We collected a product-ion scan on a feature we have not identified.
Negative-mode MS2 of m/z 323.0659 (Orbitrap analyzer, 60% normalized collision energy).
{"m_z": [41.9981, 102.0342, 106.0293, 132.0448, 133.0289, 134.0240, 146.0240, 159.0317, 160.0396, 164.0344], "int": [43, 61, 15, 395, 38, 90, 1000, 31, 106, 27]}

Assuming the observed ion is [M-H]-, M is 323.0659 + 1.0073 = 324.0732 Da.
Taking C17H12N2O5 from the 43 candidates at 5 ppm (-4.5 ppm error, RDBE 13).
Working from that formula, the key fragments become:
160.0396 C9H6NO2-, loss of C8H5NO3
146.0240 C8H4NO2-, loss of C9H7NO3
134.0240 C7H4NO2-, loss of C10H7NO3
132.0448 C8H6NO-, loss of C9H5NO4
102.0342 C7H4N-, loss of C10H7NO5
Cleaved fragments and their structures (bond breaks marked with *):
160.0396 *CN1C(=O)c2ccccc2C1=O
146.0240 *N1C(=O)c2ccccc2C1=O
134.0240 *Nc1ccc2c(c1)OCO2
Identified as O=C(CN1C(=O)c2ccccc2C1=O)Nc1ccc2c(c1)OCO2 (molecular formula C17H12N2O5).
